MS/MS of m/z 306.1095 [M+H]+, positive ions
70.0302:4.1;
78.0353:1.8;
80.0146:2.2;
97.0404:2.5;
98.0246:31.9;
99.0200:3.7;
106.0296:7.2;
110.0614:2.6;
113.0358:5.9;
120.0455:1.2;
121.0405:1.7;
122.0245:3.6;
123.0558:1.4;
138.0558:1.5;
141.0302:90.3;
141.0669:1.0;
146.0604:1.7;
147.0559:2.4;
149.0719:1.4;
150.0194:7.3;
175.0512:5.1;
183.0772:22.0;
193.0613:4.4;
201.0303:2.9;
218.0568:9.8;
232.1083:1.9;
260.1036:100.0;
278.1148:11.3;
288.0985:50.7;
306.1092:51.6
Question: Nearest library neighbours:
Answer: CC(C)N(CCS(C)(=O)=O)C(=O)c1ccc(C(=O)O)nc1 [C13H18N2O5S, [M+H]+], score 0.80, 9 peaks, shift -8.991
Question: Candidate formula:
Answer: C14H15N3O5
Question: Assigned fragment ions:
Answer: 288.0985 C14H14N3O4+, 278.1148 C13H16N3O4+, 260.1036 C13H14N3O3+, 218.0568 C10H8N3O3+, 183.0772 C8H11N2O3+, 150.0194 C7H4NO3+, 141.0302 C5H5N2O3+, 98.0246 C4H4NO2+
Question: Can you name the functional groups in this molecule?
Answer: carboxylic acid; amide; imide; pyridine
Question: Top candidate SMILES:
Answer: C(=O)(O)c1ccc(C(=O)NC2CC(=O)N(C(C)C)C2=O)cn1
Question: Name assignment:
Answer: 5-{[2,5-dioxo-1-(propan-2-yl)pyrrolidin-3-yl]carbamoyl}pyridine-2-carboxylic acid
Question: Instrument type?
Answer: Bruker timsTOF Pro 2
Question: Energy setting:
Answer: stepped 20/40/60 eV
Question: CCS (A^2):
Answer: 181.7
